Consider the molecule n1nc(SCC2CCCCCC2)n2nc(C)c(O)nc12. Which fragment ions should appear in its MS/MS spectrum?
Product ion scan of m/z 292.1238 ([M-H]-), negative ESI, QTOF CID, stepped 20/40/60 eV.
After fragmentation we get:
• 97.981|0.022
• 139.979|0.536
• 181.006|0.428 C5H3N5OS-
• 251.098|1.000 C11H15N4OS-
• 292.124|0.689 C13H18N5OS-
